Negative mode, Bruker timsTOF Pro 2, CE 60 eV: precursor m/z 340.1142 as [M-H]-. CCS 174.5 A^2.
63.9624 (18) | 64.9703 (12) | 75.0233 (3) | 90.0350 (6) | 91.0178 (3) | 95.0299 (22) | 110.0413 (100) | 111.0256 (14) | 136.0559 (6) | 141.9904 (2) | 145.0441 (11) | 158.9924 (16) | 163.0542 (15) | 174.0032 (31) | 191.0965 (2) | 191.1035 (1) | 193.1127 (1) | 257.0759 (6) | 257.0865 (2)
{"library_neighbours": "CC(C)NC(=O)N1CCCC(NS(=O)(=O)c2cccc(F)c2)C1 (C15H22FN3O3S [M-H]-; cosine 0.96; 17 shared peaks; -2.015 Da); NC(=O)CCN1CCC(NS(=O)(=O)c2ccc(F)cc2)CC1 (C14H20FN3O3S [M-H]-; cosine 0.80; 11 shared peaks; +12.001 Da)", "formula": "C15H20FN3O3S", "fragments": "174.0032 C6H5FNO2S-; 163.0542 C5H11N2O2S-; 158.9924 C6H4FO2S-; 145.0441 C5H9N2OS-; 95.0299 C6H4F-; 90.0350 C6H4N-; 64.9703 HO2S-; 63.9624 O2S-", "groups": "sulfonamide; urea; benzene ring; piperidine; aryl fluoride", "smiles": "C=CCNC(=O)N1CCCC(NS(=O)(=O)c2cccc(F)c2)C1", "name": "3-(3-fluorobenzenesulfonamido)-N-(prop-2-en-1-yl)piperidine-1-carboxamide"}
